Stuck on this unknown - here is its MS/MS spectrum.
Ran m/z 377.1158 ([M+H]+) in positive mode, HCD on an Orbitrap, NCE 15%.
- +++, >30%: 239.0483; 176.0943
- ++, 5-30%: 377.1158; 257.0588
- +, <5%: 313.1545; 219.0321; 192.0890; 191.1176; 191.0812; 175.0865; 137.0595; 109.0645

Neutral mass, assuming [M+H]+: 377.1158 - 1.0073 = 376.1085 Da.
Of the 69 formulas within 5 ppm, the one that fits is C18H20N2O5S (-2.0 ppm, RDBE 10).
My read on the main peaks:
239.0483 C10H11N2O3S+, loss of C8H10O2
176.0943 C10H12N2O+, loss of C8H9O4S
The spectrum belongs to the C18H20N2O5S compound COc1ccc(OC)c(S(=O)(=O)Nc2cccc(N3CCCC3=O)c2)c1.
